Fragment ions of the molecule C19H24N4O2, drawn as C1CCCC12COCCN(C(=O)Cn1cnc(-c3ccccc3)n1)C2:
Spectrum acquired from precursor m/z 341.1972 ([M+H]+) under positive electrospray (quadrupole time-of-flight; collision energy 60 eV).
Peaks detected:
95.0865 999 <C7H11+> / 104.0504 696 <C7H6N+> / 81.0711 369 <C6H9+> / 77.0395 304 <C6H5+> / 79.0552 291 <C6H7+> / 93.0713 254 <C7H9+> / 86.0608 232 <C4H8NO+> / 168.1386 184 <C10H18NO+> / 131.0616 180 / 91.0552 168 <C7H7+> / 72.0818 156 <C4H10N+> / 146.0718 139 <C8H8N3+> / 74.0614 117 <C3H8NO+> / 100.0763 101 <C5H10NO+> / 158.0716 85 <C9H8N3+> / 111.1049 73 <C7H13N+>
Ion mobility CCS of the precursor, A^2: 189.2
